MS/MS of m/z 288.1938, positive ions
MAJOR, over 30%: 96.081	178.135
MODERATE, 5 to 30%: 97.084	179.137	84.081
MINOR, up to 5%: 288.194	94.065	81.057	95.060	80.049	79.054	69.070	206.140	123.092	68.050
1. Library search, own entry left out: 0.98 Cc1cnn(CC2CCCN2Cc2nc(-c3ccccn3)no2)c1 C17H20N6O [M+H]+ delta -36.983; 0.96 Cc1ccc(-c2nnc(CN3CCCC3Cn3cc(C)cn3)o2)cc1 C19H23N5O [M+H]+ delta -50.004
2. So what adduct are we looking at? [M+H]+
3. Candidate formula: C14H21N7
4. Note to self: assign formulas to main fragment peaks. 178.135 C10H16N3+; 96.081 C6H10N+; 84.081 C5H10N+
5. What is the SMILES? Cc1cnn(CC2CCCN2Cc2nnnn2C2CC2)c1
6. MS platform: Bruker timsTOF Pro 2
7. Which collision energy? 20/40/60 eV combined
8. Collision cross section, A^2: 166.1
